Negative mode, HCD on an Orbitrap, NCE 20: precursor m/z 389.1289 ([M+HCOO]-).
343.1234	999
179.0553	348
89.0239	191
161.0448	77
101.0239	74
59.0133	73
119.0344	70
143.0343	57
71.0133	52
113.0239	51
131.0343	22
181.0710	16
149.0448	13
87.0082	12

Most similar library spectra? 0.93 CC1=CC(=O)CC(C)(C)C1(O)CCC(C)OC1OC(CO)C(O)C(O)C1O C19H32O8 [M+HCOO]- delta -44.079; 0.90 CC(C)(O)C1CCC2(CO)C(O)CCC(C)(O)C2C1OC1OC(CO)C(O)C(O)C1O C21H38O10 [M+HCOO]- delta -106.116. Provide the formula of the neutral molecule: C12H24O11. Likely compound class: Lipids and lipid-like molecules > Fatty Acyls > Fatty acyl glycosides. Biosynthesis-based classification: Carbohydrates; Saccharides; Disaccharides. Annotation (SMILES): OCC(O)C(O)C(OC1OC(CO)C(O)C(O)C1O)C(O)CO.
